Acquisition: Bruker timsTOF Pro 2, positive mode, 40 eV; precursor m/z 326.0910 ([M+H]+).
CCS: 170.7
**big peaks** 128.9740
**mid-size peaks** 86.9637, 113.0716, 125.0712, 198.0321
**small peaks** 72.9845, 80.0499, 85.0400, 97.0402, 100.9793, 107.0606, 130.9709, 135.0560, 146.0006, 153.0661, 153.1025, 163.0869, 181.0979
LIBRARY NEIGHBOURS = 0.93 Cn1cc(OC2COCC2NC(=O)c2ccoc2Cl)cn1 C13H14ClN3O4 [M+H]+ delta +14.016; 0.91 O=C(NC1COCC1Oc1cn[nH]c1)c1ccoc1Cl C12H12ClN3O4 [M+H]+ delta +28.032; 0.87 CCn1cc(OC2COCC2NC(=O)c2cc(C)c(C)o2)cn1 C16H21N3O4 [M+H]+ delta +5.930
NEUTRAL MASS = 325.0829
FORMULA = C14H16ClN3O4
FRAGMENTS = 198.0321 C9H9ClNO2+, 128.9740 C5H2ClO2+, 125.0712 C6H9N2O+
SMILES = c1(Cl)occc1C(=O)NC1COCC1Oc1cnn(CC)c1
NAME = 2-chloro-N-[(3S,4S)-4-[(1-ethyl-1H-pyrazol-4-yl)oxy]oxolan-3-yl]furan-3-carboxamide
